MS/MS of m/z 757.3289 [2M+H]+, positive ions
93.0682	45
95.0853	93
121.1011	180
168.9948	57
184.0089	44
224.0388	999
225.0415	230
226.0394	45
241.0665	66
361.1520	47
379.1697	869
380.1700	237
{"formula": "C19H26N2O4S", "fragments": "224.0388 C10H10NO3S+; 168.9948 C7H5O3S+; 121.1011 C9H13+; 95.0853 C7H11+; 93.0682 C7H9+", "smiles": "C=CCNS(=O)(=O)c1cccc(C(=O)N2CCC(C3CCCO3)CC2)c1", "instrument": "Bruker timsTOF Pro 2", "collision_energy": "60 eV", "ccs": "260.0"}
